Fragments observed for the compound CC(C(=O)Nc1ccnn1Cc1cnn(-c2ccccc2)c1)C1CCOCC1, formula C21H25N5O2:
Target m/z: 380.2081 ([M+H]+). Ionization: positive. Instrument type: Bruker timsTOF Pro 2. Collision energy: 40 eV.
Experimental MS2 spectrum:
mz_array = np.array([128.0501, 130.0656, 157.0766])
intensity_array = np.array([5, 6, 100])
Ion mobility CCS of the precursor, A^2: 189.8
